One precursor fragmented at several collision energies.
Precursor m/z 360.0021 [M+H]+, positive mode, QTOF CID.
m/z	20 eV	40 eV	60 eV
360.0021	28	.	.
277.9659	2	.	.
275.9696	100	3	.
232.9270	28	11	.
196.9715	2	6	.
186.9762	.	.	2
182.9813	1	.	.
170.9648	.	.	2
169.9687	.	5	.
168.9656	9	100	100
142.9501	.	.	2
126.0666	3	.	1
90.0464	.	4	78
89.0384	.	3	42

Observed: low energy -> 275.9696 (C9H11BrNO2S+) base peak; high energy -> 168.9656 (C7H6Br+) base peak.
- Fragment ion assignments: 275.9696 C9H11BrNO2S+; 232.9270 C7H6BrO2S+; 168.9656 C7H6Br+; 90.0464 C7H6+; 89.0384 C7H5+
- Identify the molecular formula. C12H14BrN3O3S
- Compound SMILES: Cc1noc(CN(C)S(=O)(=O)c2cc(Br)ccc2C)n1
- What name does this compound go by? 5-bromo-N,2-dimethyl-N-[(3-methyl-1,2,4-oxadiazol-5-yl)methyl]benzene-1-sulfonamide
